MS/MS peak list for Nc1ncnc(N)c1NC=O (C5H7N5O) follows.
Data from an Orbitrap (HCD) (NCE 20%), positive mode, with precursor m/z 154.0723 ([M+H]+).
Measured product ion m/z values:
45.0447	2
109.0508	5
118.0161	2
126.0775	100
136.0619	30
137.0459	3
154.0726	83
